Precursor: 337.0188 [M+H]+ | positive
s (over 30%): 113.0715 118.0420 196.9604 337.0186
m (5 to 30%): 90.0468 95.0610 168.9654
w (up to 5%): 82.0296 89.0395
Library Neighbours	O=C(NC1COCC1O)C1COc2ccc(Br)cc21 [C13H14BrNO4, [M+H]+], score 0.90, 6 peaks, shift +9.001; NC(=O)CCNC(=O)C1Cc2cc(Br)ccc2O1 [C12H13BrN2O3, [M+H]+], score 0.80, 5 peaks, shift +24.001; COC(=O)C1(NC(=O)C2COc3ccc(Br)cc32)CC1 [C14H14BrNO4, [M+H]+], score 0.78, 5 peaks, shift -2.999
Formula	C14H13BrN2O3
Fragments	196.9604 C8H6BrO+; 168.9654 C7H6Br+; 118.0420 C8H6O+; 113.0715 C5H9N2O+; 95.0610 C5H7N2+; 90.0468 C7H6+; 89.0395 C7H5+
Smiles	N#CCC1(O)CN(C(=O)C2Cc3cc(Br)ccc3O2)C1
Instrument	Bruker timsTOF Pro 2
Collision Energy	20/40/60 eV combined
Ccs	170.8
